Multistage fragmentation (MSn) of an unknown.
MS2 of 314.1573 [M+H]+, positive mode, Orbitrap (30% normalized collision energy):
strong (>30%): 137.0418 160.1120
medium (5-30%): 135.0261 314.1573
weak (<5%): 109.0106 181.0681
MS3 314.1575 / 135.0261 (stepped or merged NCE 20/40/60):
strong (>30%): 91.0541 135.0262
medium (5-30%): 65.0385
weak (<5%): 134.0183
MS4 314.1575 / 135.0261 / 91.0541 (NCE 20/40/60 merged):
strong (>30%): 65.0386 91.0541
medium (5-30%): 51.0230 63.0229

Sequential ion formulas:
C19H24NOS+, minus C11H17NO gives C8H7S+, minus CS gives C7H7+
Question: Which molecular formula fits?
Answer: C19H23NOS
Question: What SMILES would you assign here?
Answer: c1ccc(SCCOCCN2CCc3ccccc3C2)cc1
